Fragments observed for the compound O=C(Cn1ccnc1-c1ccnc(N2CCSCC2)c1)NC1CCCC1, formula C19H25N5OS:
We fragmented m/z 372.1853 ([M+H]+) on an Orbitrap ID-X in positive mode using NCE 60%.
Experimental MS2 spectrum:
372.1853 14
304.1230 9
298.1666 21
259.1014 9
247.1014 100
244.1196 9
230.1040 12
219.0701 22
199.0979 16
187.0979 38
185.0823 7
173.0823 16
98.0963 7
87.0262 8
84.0807 8
58.0287 15
